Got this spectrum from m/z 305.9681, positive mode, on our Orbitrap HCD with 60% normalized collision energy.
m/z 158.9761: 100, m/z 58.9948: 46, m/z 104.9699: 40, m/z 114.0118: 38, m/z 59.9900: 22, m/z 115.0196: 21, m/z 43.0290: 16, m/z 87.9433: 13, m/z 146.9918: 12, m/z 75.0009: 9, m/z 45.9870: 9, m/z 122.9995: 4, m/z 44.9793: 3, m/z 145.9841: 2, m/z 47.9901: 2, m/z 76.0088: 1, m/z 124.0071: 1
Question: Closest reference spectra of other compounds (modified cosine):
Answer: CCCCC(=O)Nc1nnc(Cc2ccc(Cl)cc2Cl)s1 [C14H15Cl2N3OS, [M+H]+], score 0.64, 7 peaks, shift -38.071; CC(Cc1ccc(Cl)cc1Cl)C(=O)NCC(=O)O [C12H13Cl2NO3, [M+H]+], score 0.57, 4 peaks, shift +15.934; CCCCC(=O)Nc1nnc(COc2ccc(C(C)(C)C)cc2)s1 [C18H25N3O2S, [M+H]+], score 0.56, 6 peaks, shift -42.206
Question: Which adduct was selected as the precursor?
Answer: [M+H]+
Question: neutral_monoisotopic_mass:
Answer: 304.9615
Question: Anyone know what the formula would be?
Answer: C10H9Cl2N3S2
Question: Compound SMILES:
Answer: c1c(Cl)ccc(CSCc2nnc(N)s2)c1Cl
